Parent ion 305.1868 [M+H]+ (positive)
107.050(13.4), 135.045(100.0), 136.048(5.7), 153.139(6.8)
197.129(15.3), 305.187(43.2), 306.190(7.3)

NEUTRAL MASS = 304.1787
CANDIDATE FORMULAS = C17H24N2O3 (+2.7 ppm), C15H26F2N2S (+3.4 ppm), C14H28N2O3S (-8.4 ppm), C12H22F2N6O (-9.2 ppm); 16 CHNOPSFCl formulas within 10 ppm
FORMULA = C17H24N2O3
GROUPS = amide; piperidine; furan
SMILES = C1CC1c1occc1C(=O)N1CCC(CC(=O)N(C)C)CC1
NAME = 2-[1-(2-cyclopropylfuran-3-carbonyl)piperidin-4-yl]-N,N-dimethylacetamide
INSTRUMENT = Bruker timsTOF Pro 2
COLLISION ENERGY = 20 eV
CCS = 172.6
